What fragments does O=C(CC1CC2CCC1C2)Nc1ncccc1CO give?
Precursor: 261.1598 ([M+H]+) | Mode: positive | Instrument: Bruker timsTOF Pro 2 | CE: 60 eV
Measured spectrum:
67.0548:62 "C5H7+"
78.0342:63 "C5H4N+"
79.0548:21 "C6H7+"
80.0500:1000 "C5H6N+"
81.0703:24 "C6H9+"
90.0345:41 "C6H4N+"
92.0375:49 "C5H4N2+"
95.0861:71 "C7H11+"
105.0451:21 "C6H5N2+"
107.0608:473 "C6H7N2+"
